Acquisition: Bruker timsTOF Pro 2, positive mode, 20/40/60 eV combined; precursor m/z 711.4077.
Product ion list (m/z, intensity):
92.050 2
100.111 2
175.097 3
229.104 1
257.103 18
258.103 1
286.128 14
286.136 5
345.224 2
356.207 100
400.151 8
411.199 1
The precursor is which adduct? [2M+H]+. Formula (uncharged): C19H25N5O2. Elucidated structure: CCC(CC)N1CC(C(=O)Nc2cnn(Cc3ccccn3)c2)CC1=O.
